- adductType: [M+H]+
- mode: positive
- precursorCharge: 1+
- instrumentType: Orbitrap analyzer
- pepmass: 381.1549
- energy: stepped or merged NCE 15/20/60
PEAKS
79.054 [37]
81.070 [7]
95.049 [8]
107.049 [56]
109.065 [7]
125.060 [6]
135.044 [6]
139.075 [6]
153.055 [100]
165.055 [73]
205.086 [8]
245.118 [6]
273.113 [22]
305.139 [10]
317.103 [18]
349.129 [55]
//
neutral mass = 380.1471
formula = C19H24O8
fragments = 349.129 C18H21O7+, 165.055 C9H9O3+, 153.055 C8H9O3+, 107.049 C7H7O+, 79.054 C6H7+
rdbe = 8
class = Benzene and substituted derivatives / Benzoic acids and derivatives
smiles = COC(=O)c1c(C)cc(OC2=C(C)C(=O)C(O)C(C)(OC)C2O)c(C)c1O
